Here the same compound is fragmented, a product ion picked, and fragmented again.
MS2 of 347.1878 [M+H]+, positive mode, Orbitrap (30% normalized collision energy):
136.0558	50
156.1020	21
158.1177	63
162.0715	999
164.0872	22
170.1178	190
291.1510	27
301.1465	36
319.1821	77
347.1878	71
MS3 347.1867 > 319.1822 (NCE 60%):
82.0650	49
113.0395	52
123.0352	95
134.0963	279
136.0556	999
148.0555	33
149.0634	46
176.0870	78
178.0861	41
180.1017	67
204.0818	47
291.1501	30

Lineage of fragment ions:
C18H24FN4O2+ -(N2)-> C18H24FN2O2+
- Which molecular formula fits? C18H23FN4O2
- Candidate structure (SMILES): CCOC(=O)C1CCN(Cc2nnn(-c3ccc(F)cc3)c2C)CC1
- Compound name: ETHYL 1-{[1-(4-FLUOROPHENYL)-5-METHYL-1H-1,2,3-TRIAZOL-4-YL]METHYL}PIPERIDINE-4-CARBOXYLATE
